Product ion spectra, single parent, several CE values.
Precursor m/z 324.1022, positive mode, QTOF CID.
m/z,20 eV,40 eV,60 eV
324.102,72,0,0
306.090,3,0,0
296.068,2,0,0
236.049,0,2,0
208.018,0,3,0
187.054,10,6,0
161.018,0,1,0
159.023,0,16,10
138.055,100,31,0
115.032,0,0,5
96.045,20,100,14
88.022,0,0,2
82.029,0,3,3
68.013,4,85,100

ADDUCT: [M+H]+
FORMULA: C14H17N3O4S
SMILES: CCOC(=O)c1sc(NC(=O)c2c(CC)noc2C)nc1C
NAME: ethyl 2-(3-ethyl-5-methyl-1,2-oxazole-4-amido)-4-methyl-1,3-thiazole-5-carboxylate
